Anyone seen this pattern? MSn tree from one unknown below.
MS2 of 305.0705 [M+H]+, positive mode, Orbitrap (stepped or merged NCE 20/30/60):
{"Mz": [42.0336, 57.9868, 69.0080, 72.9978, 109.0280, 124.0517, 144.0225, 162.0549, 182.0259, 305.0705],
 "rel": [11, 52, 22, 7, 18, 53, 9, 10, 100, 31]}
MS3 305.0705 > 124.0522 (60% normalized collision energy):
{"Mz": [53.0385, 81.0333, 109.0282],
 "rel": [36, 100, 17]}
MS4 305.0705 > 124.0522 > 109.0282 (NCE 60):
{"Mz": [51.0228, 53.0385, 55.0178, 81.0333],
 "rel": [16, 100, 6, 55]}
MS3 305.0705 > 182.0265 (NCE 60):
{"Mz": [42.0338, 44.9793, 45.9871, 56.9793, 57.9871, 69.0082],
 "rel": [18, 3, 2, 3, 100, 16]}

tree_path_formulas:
C13H13N4O3S+ -(C6H5N4OS)-> C7H8O2+ -(CH3)-> C6H5O2+
1. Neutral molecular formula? C13H12N4O3S
2. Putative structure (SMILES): O(Cc1nn2c(=O)c(C)nnc2s1)c1ccc(OC)cc1
